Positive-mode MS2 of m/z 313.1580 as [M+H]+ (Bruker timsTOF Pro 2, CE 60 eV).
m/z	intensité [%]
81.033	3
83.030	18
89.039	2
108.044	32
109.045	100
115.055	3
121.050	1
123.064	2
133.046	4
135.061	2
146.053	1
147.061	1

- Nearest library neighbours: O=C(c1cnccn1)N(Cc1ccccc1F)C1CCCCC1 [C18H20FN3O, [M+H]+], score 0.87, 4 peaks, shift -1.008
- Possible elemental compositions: C16H17FN6 (+2.7 ppm), C12H22F2N2O5 (+3.3 ppm), C10H19F3N6O2 (-4.6 ppm), C15H24F4S (-8.8 ppm); 36 CHNOPSFCl formulas within 10 ppm
- Which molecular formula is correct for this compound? C16H17FN6
- Class-specific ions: 109.045 = fluorobenzyl
- Compound: N-{[1-(3-fluorophenyl)cyclobutyl]methyl}-3-methyl-3H-[1,2,3]triazolo[4,5-d]pyrimidin-7-amine
- SMILES: Cn1nnc2c(NCC3(c4cccc(F)c4)CCC3)ncnc21
